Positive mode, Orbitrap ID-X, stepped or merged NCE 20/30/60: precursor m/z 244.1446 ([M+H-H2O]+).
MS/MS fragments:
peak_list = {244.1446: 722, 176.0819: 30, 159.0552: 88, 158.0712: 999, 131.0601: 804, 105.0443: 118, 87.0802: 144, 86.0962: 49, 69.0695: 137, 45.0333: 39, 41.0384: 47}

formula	C14H19N3O2
smiles	CC(O)C(C)(C)NC(=O)Cc1cn2ccccc2n1
